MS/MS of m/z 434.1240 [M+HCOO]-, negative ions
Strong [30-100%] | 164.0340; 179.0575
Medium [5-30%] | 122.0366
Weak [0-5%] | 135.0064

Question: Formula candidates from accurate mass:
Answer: C18H20ClN5O3 (+0.8 ppm), C11H23N3O12 (-6.1 ppm), C13H22F3N3O5S (+6.6 ppm), C16H19ClF3N5O (+7.1 ppm), C15H19F3N5O2P (+7.6 ppm); 118 CHNOPSFCl formulas within 10 ppm
Question: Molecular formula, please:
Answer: C18H20ClN5O3
Question: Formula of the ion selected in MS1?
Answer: C19H21ClN5O5-
Question: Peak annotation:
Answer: 179.0575 C7H7N4O2-
Question: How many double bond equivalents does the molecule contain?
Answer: 11
Question: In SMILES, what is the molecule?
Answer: Cn1c(=O)c2c(ncn2CCCC(=O)NCc2cccc(Cl)c2)n(C)c1=O
Question: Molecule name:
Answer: N-[(3-chlorophenyl)methyl]-4-(1,3-dimethyl-2,6-dioxo-2,3,6,7-tetrahydro-1H-purin-7-yl)butanamide
Question: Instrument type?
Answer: Bruker timsTOF Pro 2
Question: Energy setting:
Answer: 60 eV
Question: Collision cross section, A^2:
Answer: 204.3
